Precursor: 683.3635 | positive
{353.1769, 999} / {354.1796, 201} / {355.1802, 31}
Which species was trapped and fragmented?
[2M+Na]+
Deduce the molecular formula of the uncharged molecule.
C15H24F2N4O2
Instrument:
Bruker timsTOF Pro 2
Energy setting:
stepped 20/40/60 eV
CCS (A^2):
260.8
